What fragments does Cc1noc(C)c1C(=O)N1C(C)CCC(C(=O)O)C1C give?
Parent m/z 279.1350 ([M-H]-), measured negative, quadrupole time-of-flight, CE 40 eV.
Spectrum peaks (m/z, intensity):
65.9993 ... 6
69.0350 ... 5
81.0223 ... 5
94.0300 ... 6
96.0458 ... 100
138.0439 ... 7
139.0516 ... 6
165.0674 ... 12
235.1457 ... 10
